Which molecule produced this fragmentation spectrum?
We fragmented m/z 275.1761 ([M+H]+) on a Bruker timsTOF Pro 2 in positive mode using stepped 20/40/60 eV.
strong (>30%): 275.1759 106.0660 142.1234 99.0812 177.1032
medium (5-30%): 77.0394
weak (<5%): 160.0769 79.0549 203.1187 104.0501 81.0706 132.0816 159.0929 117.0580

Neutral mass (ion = [M+H]+): 275.1761 - 1.0073 = 274.1688 Da.
We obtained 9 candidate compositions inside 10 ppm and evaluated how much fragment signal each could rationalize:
C13H23FN2O3 -1.6 ppm, 47%
C16H22N2O2 +2.5 ppm, 100%
C9H19FN8O +8.2 ppm, 98%
Tie-break: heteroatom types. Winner C16H22N2O2 (+2.5 ppm, RDBE 7); runner-up C9H19FN8O needs more element kinds.
Consistent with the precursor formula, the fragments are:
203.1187 C12H15N2O+, loss of C4H8O
177.1032 C10H13N2O+, loss of C6H10O
160.0769 C10H10NO+, loss of C6H13NO
142.1234 C8H16NO+, loss of C8H7NO
106.0660 C7H8N+, loss of C9H15NO2
99.0812 C6H11O+, loss of C10H12N2O
79.0549 C6H7+, loss of C10H16N2O2
77.0394 C6H5+, loss of C10H18N2O2; phenyl
Fragment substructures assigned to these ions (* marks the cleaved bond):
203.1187 *C(C)NC1CCN(c2ccccc2)C1=O
177.1032 *NC1CCN(c2ccccc2)C1=O
160.0769 *C1CCN(c2ccccc2)C1=O
142.1234 *CC(*)NC(C)C1CCCO1
The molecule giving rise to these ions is CC(NC1CCN(c2ccccc2)C1=O)C1CCCO1 (C16H22N2O2).
